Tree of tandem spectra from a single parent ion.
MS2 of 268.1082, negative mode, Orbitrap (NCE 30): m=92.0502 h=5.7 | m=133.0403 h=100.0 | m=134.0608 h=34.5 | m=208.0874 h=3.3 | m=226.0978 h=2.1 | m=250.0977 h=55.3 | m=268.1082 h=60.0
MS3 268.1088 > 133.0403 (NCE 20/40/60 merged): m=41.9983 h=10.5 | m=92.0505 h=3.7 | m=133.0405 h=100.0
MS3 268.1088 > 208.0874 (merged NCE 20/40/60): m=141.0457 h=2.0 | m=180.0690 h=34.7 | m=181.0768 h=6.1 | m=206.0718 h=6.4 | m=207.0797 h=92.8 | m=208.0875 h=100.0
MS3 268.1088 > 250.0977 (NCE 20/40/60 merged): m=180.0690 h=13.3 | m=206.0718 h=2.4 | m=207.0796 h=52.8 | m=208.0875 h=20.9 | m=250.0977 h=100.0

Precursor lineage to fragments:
C15H14N3O2- -(C8H9NO)-> C7H5N2O-
C15H14N3O2- -(C2H4O2)-> C13H10N3-
C15H14N3O2- -(H2O)-> C15H12N3O-
Question: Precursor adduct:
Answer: [M-H]-
Question: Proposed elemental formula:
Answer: C15H15N3O2
Question: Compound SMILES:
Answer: CC(=O)Nc1ccc(C(=O)Nc2ccccc2N)cc1
Question: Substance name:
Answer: Tacedinaline
